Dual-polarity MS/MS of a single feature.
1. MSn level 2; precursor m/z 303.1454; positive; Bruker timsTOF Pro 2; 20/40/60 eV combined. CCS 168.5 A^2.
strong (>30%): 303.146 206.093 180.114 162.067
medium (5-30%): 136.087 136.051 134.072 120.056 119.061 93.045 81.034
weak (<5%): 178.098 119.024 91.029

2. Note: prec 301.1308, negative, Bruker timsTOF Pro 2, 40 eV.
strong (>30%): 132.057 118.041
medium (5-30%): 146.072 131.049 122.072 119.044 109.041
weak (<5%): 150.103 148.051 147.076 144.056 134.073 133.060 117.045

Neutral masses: 302.1381 from 303.1454 as [M+H]+; 302.1381 from 301.1308 as [M-H]-.
{"formula": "C15H18N4O3", "fragments": "from the [M-H]- precursor, 146.072 C8H8N3-, 132.057 C7H6N3-, 122.072 C6H8N3-, 118.041 C6H4N3-, 109.041 C5H5N2O-", "smiles": "O=C(NCc1ccoc1)Nc1cccnc1N1CCOCC1", "name": "3-[(furan-3-yl)methyl]-1-[2-(morpholin-4-yl)pyridin-3-yl]urea"}
